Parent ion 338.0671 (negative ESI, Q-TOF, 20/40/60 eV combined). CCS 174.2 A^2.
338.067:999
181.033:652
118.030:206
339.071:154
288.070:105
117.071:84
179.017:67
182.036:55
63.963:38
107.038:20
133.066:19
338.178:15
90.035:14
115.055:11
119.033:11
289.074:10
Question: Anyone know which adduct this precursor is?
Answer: [M-H]-
Question: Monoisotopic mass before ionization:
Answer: 339.0741
Question: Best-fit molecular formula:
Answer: C16H15F2NO3S
Question: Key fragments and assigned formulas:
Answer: 288.070 C15H14NO3S-; 181.033 C9H9O2S-; 118.030 C7H4NO-
Question: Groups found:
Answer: aniline nitrogen, sulfonamide, benzene ring
Question: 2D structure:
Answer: O=S(=O)(Nc1ccccc1OC(F)F)c1ccc2c(c1)CCC2
